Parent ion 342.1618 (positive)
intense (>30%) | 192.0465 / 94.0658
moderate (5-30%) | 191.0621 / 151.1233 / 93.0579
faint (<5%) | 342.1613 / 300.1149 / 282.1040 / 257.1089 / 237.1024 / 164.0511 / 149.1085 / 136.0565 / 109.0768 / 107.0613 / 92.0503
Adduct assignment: [M+H]+
Anyone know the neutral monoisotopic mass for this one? 341.1540
Which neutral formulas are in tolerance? C10H22F2N7O2P (+1.3 ppm), C19H20FN3O2 (+1.7 ppm), C9H21F2N9OS (-3.7 ppm); 44 CHNOPSFCl formulas within 10 ppm
Which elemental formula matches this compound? C19H20FN3O2
Exercise: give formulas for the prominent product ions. 257.1089 C15H14FN2O+, 192.0465 C10H7FNO2+, 191.0621 C10H8FN2O+, 151.1233 C9H15N2+, 93.0579 C6H7N+
Which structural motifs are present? amide; lactam; benzene ring; pyridine; aryl fluoride
Tentative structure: CC(C)N(Cc1cccnc1)C(=O)c1cc2c(cc1F)NC(=O)CC2
MS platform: Bruker timsTOF Pro 2
Energy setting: 40 eV
CCS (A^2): 189.2
